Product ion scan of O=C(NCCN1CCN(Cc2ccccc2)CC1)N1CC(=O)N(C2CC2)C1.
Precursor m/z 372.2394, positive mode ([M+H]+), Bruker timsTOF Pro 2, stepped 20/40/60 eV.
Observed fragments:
strong (>30%): 91.0542 [C7H7+] 99.0554 [C4H7N2O+] 196.1085 [C9H14N3O2+] 246.1604 [C14H20N3O+] 372.2395 [C20H30N5O2+]
medium (5-30%): 154.0980 [C7H12N3O+]
weak (<5%): 127.0502 [C5H7N2O2+] 177.1387 [C11H17N2+]
CCS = 203.0
